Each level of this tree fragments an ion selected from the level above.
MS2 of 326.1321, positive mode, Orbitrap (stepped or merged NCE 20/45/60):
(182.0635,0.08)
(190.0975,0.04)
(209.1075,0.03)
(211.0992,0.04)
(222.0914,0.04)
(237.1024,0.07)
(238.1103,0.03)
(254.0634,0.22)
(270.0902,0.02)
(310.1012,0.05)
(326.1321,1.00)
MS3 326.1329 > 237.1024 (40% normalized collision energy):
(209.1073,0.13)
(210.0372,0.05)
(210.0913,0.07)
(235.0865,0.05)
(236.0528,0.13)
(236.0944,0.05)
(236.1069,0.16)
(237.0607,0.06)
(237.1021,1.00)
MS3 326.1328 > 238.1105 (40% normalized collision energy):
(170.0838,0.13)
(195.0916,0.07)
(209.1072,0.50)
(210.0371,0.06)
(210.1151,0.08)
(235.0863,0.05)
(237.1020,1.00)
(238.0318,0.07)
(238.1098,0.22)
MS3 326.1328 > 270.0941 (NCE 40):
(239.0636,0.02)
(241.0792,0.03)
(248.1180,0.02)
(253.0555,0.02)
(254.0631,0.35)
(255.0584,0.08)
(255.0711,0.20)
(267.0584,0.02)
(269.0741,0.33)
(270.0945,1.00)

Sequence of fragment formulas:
C18H20N3OS+ -(C2H4N2)-> C16H16NOS+
What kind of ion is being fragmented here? [M+H]+. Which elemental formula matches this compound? C18H19N3OS. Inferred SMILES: CNc1nc(-c2ccccc2)c(-c2ncc(C)c(OC)c2C)s1. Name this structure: N-[5-(4-methoxy-3,5-dimethyl-2-pyridinyl)-4-phenyl-1,3-thiazol-2-yl]-N-methylamine.
